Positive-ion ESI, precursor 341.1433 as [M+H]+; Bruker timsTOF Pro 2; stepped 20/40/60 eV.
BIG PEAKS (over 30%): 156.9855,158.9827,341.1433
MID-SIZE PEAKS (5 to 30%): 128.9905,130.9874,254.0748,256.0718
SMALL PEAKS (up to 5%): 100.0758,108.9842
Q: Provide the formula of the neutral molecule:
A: C17H22ClFN2O2
Q: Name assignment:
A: 4-{[1-(5-chloro-2-fluorobenzoyl)piperidin-4-yl]methyl}morpholine
Q: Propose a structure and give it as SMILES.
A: c1(C(=O)N2CCC(CN3CCOCC3)CC2)cc(Cl)ccc1F
